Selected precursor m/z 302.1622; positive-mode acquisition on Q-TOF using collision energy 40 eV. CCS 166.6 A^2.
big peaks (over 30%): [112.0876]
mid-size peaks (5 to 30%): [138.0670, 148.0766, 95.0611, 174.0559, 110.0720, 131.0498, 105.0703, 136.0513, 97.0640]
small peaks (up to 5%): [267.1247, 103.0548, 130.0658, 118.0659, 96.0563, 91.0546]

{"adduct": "[M+H]+", "formula": "C15H19N5O2", "smiles": "Cc1cn(C)nc1NC(=O)NCCc1cccc(C(N)=O)c1"}
